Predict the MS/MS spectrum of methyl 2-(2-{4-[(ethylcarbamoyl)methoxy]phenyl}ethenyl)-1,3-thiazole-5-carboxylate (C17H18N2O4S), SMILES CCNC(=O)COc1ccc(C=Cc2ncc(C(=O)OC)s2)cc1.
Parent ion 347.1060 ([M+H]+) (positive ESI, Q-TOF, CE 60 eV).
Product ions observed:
91.0544   130 C7H7+; 116.0499   143 C8H6N+; 128.0497   129 C9H6N+; 131.0494   132 C9H7O+; 144.0450   279 C9H6NO+; 158.0611   100 C10H8NO+; 163.0220   178; 172.0223   118 C10H6NS+; 173.0293   122 C10H7NS+; 174.0145   70; 174.0371   144 C10H8NS+; 202.0325   245 C11H8NOS+; 217.0207   72; 231.0354   115 C12H9NO2S+; 232.0436   999 C12H10NO2S+; 244.0425   108 C13H10NO2S+; 246.0224   109 C12H8NO3S+; 247.0280   94; 260.0386   284 C13H10NO3S+; 262.0503   141
